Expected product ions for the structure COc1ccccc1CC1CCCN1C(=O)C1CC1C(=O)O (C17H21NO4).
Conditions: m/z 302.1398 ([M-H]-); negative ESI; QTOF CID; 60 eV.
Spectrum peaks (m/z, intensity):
Large: 106.0433 [C7H6O-]	145.0655 [C10H9O-] | Medium: 93.0350 [C6H5O-]	143.0499 [C10H7O-] | Small: 131.0379 [C8H5NO-]
